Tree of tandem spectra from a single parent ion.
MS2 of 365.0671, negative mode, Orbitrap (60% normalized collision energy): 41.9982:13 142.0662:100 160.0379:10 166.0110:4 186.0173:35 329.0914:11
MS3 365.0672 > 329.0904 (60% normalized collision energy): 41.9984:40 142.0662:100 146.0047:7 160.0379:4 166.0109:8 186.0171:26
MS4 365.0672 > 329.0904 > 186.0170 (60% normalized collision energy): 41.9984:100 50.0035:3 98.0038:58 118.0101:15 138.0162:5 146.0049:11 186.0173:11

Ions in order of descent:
C18H13ClF3N2O- -(ClH)-> C18H12F3N2O- -(C10H9N)-> C8H3F3NO-
Which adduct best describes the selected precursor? [M+Cl]-
What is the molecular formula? C18H13F3N2O
Can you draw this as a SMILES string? Cc1nc2ccccc2cc1C(=O)Nc1ccc(C(F)(F)F)cc1
